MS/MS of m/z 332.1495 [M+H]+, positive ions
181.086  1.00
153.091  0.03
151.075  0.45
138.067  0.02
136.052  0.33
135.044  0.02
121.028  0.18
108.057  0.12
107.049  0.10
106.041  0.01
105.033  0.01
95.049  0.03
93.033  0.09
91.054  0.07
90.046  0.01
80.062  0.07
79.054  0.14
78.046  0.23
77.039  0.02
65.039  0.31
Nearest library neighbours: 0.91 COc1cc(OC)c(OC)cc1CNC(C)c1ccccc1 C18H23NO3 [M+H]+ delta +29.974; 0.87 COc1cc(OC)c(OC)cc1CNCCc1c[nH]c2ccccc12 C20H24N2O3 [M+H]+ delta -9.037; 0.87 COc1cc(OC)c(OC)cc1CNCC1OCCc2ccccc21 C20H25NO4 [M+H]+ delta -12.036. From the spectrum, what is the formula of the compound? C18H21NO5. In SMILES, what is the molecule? COc1cc(OC)c(OC)cc1CNCc1ccc2c(c1)OCO2. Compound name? 1-(1,3-benzodioxol-5-yl)-N-(2,4,5-trimethoxybenzyl)methanamine. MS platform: Orbitrap ID-X, MSn scans merged into one pseudo-MS2. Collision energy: stepped or merged NCE 15/20/40/60.
